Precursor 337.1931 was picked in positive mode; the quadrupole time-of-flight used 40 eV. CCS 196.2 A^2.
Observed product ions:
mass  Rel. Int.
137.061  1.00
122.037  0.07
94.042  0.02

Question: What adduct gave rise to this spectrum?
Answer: [M+H]+
Question: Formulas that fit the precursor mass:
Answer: C19H29O3P (+1.2 ppm), C18H25FN2O3 (+2.7 ppm), C11H22F2N8O2 (+7.3 ppm); 33 CHNOPSFCl formulas within 10 ppm
Question: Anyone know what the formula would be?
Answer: C18H25FN2O3
Question: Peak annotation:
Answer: 122.037 C7H6O2+
Question: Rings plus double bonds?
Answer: 7
Question: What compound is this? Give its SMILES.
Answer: COc1cc(CNC(=O)C2(F)CCNC2)ccc1OC1CCCC1
